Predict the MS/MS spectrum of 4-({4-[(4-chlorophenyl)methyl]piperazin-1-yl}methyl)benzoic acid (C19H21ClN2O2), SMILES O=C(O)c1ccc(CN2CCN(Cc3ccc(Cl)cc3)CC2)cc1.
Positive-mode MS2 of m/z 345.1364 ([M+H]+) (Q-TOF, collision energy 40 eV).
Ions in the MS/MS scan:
>30%: 125.016 [C7H6Cl+] | 5-30%: 135.045 [C8H7O2+],168.058 [C9H11ClN+],178.087 [C10H12NO2+] | <5%: 89.039 [C7H5+],99.000,107.050 [C7H7O+],164.071 [C9H10NO2+],219.113 [C12H15N2O2+]
Collision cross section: 192.3
